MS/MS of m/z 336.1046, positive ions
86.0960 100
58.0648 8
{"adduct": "[M+H]+", "candidate_formulas": "C15H18ClN5S (+0.5 ppm), C8H17F3N5O4P (+0.9 ppm), C12H18F5NO2S (-1.5 ppm), C9H22NO10P (-2.4 ppm); 34 CHNOPSFCl formulas within 5 ppm", "formula": "C15H18ClN5S", "fragments": "86.0960 C5H12N+, 58.0648 C3H8N+", "groups": "tertiary amine; benzene ring; aryl chloride", "smiles": "CCN(CC)Cc1nnc2sc(Cc3ccc(Cl)cc3)nn12", "instrument": "Orbitrap ID-X", "collision_energy": "60% (normalized)"}
